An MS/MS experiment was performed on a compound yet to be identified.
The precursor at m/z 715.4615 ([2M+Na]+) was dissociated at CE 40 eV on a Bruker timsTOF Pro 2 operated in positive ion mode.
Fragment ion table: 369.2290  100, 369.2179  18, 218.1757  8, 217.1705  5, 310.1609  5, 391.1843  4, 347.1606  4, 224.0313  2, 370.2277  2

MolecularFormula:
C19H30N4O2
Output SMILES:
N(c1ccccc1C)C1CCN(C(C)C(=O)NC(=O)NC(C)C)CC1
